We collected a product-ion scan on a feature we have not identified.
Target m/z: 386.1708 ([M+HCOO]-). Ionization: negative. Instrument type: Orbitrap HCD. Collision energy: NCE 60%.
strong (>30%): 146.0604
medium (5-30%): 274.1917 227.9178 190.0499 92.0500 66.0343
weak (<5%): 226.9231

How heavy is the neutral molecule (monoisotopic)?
341.1739
Looking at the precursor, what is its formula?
C20H24N3O5-
Which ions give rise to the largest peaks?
146.0604 C9H8NO-; 92.0500 C6H6N-; 66.0343 C4H4N-
m/z 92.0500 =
C6H6N-
For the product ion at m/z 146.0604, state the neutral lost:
C11H16N2O4
Best-fit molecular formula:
C19H23N3O3
How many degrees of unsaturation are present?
10
Please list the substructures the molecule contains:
amide; aniline nitrogen; benzene ring; pyridine; piperazine
Which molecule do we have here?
1,2-dimethyl-3-(2-oxo-2-(4-phenylpiperazin-1-yl)ethoxy)pyridin-4(1H)-one
Suggested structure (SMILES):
Cc1c(OCC(=O)N2CCN(c3ccccc3)CC2)c(=O)ccn1C
